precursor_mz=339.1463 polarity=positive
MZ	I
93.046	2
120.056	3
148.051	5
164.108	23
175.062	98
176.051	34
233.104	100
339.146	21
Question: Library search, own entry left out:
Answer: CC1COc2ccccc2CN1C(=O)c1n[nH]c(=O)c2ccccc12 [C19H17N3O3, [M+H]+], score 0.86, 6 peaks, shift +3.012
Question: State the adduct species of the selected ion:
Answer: [M+H]+
Question: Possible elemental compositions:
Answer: C15H25ClF2N2S (-1.4 ppm), C18H18N4O3 (+3.4 ppm), C13H19ClN8O (+5.9 ppm), C13H24F2N4S2 (-6.0 ppm); 52 CHNOPSFCl formulas within 10 ppm
Question: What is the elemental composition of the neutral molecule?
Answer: C18H18N4O3
Question: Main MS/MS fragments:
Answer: 233.104 C11H13N4O2+, 175.062 C8H7N4O+, 164.108 C10H14NO+
Question: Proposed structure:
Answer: CC1COc2ccccc2CN1C(=O)c1cnc2c(cnn2C)c1O
Question: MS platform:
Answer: Bruker timsTOF Pro 2
Question: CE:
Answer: stepped 20/40/60 eV
Question: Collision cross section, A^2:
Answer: 177.8
